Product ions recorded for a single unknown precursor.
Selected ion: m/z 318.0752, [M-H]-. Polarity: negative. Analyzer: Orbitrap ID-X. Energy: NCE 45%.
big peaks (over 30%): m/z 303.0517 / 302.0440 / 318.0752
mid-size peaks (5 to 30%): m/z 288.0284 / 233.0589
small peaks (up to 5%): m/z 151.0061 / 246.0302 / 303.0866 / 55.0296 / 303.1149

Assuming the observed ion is [M-H]-, M is 318.0752 + 1.0073 = 319.0825 Da.
Accurate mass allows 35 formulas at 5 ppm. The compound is C14H14ClN5O2 (-3.5 ppm, 10 rings plus double bonds).
Taking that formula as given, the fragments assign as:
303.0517 C13H10ClN5O2-, loss of a methyl radical (CH3)
302.0440 C13H9ClN5O2-, loss of CH4
288.0284 C12H7ClN5O2-, loss of C2H6
Confirmed: Cn1c(=O)c2c(nc(Nc3cccc(Cl)c3)n2C)n(C)c1=O (C14H14ClN5O2).
